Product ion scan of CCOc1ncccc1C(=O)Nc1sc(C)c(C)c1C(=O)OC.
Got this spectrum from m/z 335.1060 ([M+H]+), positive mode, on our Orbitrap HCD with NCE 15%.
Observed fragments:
- pk 303.080 100 C15H15N2O3S+
- pk 275.049 66 C13H11N2O3S+
- pk 150.055 31 C8H8NO2+
- pk 335.106 15 C16H19N2O4S+
- pk 289.064 2 C14H13N2O3S+
